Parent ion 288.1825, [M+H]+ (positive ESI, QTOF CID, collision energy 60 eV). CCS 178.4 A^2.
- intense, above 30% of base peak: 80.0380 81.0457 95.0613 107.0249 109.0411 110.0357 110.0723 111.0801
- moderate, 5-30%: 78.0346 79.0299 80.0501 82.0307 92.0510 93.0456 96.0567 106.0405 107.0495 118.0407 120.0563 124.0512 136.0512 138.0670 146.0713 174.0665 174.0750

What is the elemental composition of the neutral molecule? C15H21N5O
Determine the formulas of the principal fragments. 138.0670 C6H8N3O+; 110.0723 C5H8N3+; 109.0411 C5H5N2O+; 107.0249 C5H3N2O+; 96.0567 C4H6N3+; 95.0613 C5H7N2+; 81.0457 C4H5N2+; 80.0380 C4H4N2+
For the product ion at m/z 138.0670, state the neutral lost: C9H14N2
Exam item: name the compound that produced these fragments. N-[5-ethyl-1-(3-methylbutyl)-1H-pyrazol-4-yl]pyridazine-4-carboxamide
Give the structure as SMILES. CCc1c(NC(=O)c2ccnnc2)cnn1CCC(C)C
